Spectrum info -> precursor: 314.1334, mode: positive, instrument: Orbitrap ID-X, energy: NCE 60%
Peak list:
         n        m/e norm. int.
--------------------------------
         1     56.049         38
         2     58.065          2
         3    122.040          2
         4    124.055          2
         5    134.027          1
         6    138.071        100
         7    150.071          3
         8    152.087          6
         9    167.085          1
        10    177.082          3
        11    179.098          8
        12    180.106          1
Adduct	[M+H]+
Formula	C14H20FN3O2S
Groups	aniline nitrogen; sulfonamide; benzene ring; piperazine; pyrrolidine; aryl fluoride
Smiles	O=S(=O)(N1CCCC1)N1CCN(c2ccccc2F)CC1
